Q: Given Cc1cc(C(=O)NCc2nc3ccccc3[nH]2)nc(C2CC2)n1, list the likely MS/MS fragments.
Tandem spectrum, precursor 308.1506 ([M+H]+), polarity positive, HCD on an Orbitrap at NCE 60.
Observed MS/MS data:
Large (>30%): m/z 131.0599
Medium (5-30%): m/z 135.0913 / 133.0756 / 104.0490
Small (<5%): m/z 178.0971 / 68.0491
